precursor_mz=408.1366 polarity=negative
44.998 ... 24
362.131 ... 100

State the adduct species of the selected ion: [M+HCOO]-. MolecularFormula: C21H18FN3O2. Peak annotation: 362.131 C21H17FN3O2-. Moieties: amide, benzene ring, pyrimidine, aryl fluoride. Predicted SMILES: Cc1ccnc(Oc2ccc(NC(=O)C3CC3c3ccc(F)cc3)cc2)n1. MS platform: Orbitrap ID-X. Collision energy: NCE 20.
